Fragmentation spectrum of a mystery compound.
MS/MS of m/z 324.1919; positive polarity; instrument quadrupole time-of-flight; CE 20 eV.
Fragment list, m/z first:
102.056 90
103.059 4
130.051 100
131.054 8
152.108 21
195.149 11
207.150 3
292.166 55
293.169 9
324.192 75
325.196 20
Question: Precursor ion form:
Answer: [M+H]+
Question: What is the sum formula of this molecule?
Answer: C16H25N3O4
Question: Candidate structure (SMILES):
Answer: COC(=O)N(C)CC(=O)N1CCC2C(CCC(=O)N2C2CC2)C1
Question: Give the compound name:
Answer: methyl N-[2-(1-cyclopropyl-2-oxo-decahydro-1,6-naphthyridin-6-yl)-2-oxoethyl]-N-methylcarbamate
